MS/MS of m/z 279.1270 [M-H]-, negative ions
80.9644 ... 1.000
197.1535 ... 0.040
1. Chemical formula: C12H24O5S
2. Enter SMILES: CCCCCCCCCC(=O)CC(O)S(=O)(=O)O
3. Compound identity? Houttuyfonate
4. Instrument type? Orbitrap ID-X
5. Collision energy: 15% (normalized)
